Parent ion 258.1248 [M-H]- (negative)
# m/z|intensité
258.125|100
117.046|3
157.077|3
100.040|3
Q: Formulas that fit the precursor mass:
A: C14H17N3O2 (0.0 ppm), C6H19ClFN7O (-1.1 ppm), C11H21ClF3N (+2.4 ppm); 7 CHNOPSFCl formulas within 5 ppm
Q: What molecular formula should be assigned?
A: C14H17N3O2
Q: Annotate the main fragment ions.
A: 117.046 C7H5N2-
Q: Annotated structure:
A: C1(C)CN(C(=O)c2n[nH]c3ccccc23)CCCO1
Q: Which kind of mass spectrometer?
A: Orbitrap ID-X
Q: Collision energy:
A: 20% (normalized)
